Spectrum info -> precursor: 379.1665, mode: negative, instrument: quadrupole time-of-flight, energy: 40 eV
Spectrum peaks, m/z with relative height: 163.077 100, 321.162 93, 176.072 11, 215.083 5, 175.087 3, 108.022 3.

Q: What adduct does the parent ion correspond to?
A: [M-H]-
Q: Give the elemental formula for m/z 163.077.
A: C10H11O2-
Q: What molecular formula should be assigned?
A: C22H24N2O4
Q: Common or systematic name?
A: 2-[(2,2-dimethyl-2,3-dihydro-1-benzofuran-7-yl)oxy]-N-(2-oxo-2,3,4,5-tetrahydro-1H-1-benzazepin-7-yl)acetamide
Q: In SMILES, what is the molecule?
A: CC1(C)Cc2cccc(OCC(=O)Nc3ccc4c(c3)CCCC(=O)N4)c2O1
